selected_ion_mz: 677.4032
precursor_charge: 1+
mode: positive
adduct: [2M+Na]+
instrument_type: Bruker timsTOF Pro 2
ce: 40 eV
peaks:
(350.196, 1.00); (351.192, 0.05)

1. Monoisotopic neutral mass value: 327.2059
2. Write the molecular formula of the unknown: C18H25N5O
3. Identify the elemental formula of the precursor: C36H50N10NaO2+
4. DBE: 9
